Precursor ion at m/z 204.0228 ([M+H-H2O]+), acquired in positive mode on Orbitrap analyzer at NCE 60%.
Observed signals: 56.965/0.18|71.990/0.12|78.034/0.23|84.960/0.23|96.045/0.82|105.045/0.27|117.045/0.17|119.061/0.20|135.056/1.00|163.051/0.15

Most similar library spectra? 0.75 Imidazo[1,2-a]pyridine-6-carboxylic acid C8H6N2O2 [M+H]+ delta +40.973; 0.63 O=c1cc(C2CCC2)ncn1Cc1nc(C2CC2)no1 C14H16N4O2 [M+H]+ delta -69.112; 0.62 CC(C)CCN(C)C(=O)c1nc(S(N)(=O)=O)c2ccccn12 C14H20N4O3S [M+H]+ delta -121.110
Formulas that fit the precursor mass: C9H7N3O2S (+0.9 ppm), C9H4F5N (-1.4 ppm), C6H11ClF3NS (+3.6 ppm), C6H8FN3O3S (-4.3 ppm); 9 CHNOPSFCl formulas within 5 ppm
What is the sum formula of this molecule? C9H7N3O2S
What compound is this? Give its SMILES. O=C(O)c1csc(Nc2ccccn2)n1
